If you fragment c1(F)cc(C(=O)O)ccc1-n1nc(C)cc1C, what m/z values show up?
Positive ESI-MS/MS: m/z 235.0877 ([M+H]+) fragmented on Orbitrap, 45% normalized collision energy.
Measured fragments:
peak_mz   RA
===================
103.054   0.313
130.065   0.246
135.048   1.000
148.055   0.614
149.063   0.175
150.071   0.132
180.045   0.137
235.088   0.818
